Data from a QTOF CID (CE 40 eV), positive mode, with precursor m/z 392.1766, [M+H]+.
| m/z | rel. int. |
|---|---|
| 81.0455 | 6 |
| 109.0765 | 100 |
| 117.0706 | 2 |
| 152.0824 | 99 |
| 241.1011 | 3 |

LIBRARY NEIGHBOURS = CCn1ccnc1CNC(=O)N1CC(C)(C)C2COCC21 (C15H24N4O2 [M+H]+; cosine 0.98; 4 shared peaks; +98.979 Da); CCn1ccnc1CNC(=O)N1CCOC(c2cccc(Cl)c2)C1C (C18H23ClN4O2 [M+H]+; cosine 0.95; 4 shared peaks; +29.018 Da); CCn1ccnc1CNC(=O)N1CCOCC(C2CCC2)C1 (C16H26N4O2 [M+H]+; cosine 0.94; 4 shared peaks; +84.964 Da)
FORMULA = C18H25N5O3S
NAME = 5-(dimethylsulfamoyl)-N-[(1-ethyl-1H-imidazol-2-yl)methyl]-1,2,3,4-tetrahydroisoquinoline-2-carboxamide
SMILES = CCn1ccnc1CNC(=O)N1CCc2c(cccc2S(=O)(=O)N(C)C)C1
